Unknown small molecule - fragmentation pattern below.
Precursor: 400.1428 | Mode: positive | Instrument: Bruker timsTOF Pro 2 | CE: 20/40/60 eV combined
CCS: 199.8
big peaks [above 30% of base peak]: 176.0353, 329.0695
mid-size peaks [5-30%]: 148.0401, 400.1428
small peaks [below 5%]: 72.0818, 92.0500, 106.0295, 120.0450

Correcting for [M+H]+, the parent compound comes out at 400.1428 - 1.0073 = 399.1355 Da.
Candidate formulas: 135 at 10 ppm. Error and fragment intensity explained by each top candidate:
C16H19F2N5O5 +0.2 ppm, 100%
C18H25NO7S +0.9 ppm, 100%
C21H22ClN3O3 +1.4 ppm, 100%
C20H22N3O4P +1.8 ppm, 100%
C19H21N5O3S -2.5 ppm, 100%
Candidates C21H22ClN3O3 and C16H19F2N5O5 explain the spectrum equally; C21H22ClN3O3 is correct (+1.4 ppm, RDBE 12).
Diagnostic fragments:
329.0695 C17H14ClN2O3+, loss of pyrrolidine (C4H9N)
176.0353 C9H6NO3+, loss of C12H17ClN2
148.0401 C8H6NO2+, loss of C13H17ClN2O
106.0295 C6H4NO+, loss of C15H19ClN2O2
Bond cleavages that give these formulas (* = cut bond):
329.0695 *C(CNC(=O)c1ccc2c(c1)OCC(=O)N2)c1cccc(Cl)c1
176.0353 *C(=O)c1ccc2c(c1)OCC(=O)N2
148.0401 *c1ccc2c(c1)OCC(=O)N2
Formula C21H22ClN3O3 - structure O=C1COc2cc(C(=O)NCC(c3cccc(Cl)c3)N3CCCC3)ccc2N1.
